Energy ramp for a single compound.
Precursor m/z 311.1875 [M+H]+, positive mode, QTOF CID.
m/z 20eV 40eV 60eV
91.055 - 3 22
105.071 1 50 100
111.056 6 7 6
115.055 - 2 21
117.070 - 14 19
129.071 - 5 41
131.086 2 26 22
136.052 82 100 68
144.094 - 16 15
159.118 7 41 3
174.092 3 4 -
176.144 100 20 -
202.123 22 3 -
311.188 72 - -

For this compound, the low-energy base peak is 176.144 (C12H18N+) and the high-energy base peak is 105.071 (C8H9+).
Q: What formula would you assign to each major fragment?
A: 202.123 C13H16NO+; 176.144 C12H18N+; 159.118 C12H15+; 144.094 C11H12+; 136.052 C6H6N3O+; 131.086 C10H11+; 129.071 C10H9+; 117.070 C9H9+
Q: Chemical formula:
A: C18H22N4O
Q: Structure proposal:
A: Cc1ccccc1C1CCN(C(=O)Nc2ccnnc2C)CC1
